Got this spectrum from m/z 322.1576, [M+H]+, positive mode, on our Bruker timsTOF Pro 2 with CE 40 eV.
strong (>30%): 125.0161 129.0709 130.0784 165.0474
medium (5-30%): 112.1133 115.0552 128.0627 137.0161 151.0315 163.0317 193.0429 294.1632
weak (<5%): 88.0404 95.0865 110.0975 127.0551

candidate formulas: C18H24ClNO2 (+2.4 ppm), C16H20FN3O3 (+4.5 ppm), C12H24F4NO2P (+7.0 ppm), C16H23ClF3N (+10.0 ppm); 34 CHNOPSFCl formulas within 10 ppm
formula: C18H24ClNO2
smiles: CC(O)C1CCN(C(=O)C2(Cc3cccc(Cl)c3)CC2)CC1
